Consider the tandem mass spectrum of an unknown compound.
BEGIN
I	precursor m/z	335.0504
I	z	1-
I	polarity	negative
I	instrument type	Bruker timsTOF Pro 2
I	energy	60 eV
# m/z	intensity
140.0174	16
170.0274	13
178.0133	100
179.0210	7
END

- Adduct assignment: [M-H]-
- Based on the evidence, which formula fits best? C15H13FN2O4S
- Give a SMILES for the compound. C1CN(C(=O)c2csc(-c3ccc(F)cc3)n2)C(C(=O)O)CO1
